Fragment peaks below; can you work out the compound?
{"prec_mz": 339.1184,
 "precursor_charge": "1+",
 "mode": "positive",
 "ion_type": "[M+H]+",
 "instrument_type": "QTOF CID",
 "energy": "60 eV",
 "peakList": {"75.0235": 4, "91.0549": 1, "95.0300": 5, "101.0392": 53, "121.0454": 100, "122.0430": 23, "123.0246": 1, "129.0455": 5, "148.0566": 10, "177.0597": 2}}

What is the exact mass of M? 338.1100. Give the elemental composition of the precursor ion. C16H20FN2O3S+. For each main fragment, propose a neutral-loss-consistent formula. 148.0566 C9H7FN+, 95.0300 C6H4F+, 75.0235 C6H3+. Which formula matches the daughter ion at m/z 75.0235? C6H3+. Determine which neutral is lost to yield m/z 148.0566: C7H13NO3S. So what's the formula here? C16H19FN2O3S. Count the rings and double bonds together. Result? 8. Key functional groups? amide, benzene ring, aryl fluoride. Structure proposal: CCCNC(=O)C(C)S(=O)Cc1coc(-c2ccc(F)cc2)n1.
